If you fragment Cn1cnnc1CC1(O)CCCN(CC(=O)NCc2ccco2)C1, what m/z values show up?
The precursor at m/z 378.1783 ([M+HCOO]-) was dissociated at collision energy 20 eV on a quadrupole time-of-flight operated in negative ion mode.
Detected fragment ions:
intense, above 30% of base peak:
235.109 [C12H15N2O3-]
moderate, 5-30%:
138.055 [C7H8NO2-], 332.173 [C16H22N5O3-]
Ion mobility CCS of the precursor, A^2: 187.8
